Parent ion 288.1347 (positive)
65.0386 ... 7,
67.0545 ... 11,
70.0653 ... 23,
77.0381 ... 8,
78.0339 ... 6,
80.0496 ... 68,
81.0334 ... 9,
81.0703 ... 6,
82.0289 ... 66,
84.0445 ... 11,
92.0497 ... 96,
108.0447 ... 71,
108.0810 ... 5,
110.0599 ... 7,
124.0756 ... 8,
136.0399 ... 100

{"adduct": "[M+H]+", "formula": "C15H17N3O3", "fragments": "136.0399 C7H6NO2+, 108.0447 C6H6NO+, 92.0497 C6H6N+, 84.0445 C4H6NO+, 82.0289 C4H4NO+, 81.0334 C5H5O+, 80.0496 C5H6N+, 70.0653 C4H8N+", "smiles": "Cc1cc(C2CCCN2C(=O)c2cncc(C)c2O)on1", "instrument": "Bruker timsTOF Pro 2", "collision_energy": "60 eV", "ccs": "164.1"}
